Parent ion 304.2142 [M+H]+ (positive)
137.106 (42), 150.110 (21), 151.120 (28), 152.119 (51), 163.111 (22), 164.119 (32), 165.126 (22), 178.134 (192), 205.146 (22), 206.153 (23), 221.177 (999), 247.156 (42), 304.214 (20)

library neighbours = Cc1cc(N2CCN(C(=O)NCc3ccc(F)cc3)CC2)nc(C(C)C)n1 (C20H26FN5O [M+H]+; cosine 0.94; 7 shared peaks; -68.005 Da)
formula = C16H25N5O
smiles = Cc1cc(N2CCN(C(=O)NC3CC3)CC2)nc(C(C)C)n1
instrument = Bruker timsTOF Pro 2
collision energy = 40 eV
ccs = 180.6
